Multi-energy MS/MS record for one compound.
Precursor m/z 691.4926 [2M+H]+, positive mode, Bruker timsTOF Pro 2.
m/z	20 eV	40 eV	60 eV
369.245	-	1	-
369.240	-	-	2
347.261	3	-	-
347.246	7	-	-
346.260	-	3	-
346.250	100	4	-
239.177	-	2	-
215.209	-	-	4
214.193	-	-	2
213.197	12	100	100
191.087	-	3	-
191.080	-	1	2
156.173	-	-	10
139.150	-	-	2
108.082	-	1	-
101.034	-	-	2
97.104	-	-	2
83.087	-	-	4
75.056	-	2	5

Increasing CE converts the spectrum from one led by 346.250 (C20H32N3O2+) to one led by 213.197 (C12H25N2O+).
- Key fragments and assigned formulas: 346.250 C20H32N3O2+; 213.197 C12H25N2O+
- Elemental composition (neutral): C20H31N3O2
- Which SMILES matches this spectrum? CC(C)CC1(CNC(=O)CNC(=O)NCc2ccccc2)CCCC1
